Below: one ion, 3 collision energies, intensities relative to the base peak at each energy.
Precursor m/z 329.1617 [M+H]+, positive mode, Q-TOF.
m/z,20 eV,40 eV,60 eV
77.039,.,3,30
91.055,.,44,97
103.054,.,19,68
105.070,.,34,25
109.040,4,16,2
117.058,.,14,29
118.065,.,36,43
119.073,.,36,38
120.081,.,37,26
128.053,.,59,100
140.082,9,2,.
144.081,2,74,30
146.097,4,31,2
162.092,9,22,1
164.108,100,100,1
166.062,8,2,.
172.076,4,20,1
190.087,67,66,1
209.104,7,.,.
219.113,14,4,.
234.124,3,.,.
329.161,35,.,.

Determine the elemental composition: C17H20N4O3
Which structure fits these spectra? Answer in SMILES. O=C(NCc1nc(C2CC2)no1)N1CCOC(c2ccccc2)C1
